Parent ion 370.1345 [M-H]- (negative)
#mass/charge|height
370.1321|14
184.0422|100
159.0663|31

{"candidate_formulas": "C16H15F2N9 (-0.2 ppm), C18H21N5O2S (+0.5 ppm), C13H24F2N3O5P (-1.0 ppm), C13H25NO11 (-2.7 ppm), C12H24Cl2FN7O (+3.9 ppm); 37 CHNOPSFCl formulas within 5 ppm", "formula": "C18H21N5O2S", "fragments": "184.0422 C6H8N4OS-", "groups": "sulfonamide; benzene ring", "smiles": "c1(S(=O)(=O)NCCNc2ccc(-n3cccc3)nn2)cc(C)ccc1C", "instrument": "Orbitrap ID-X", "collision_energy": "30% (normalized)"}
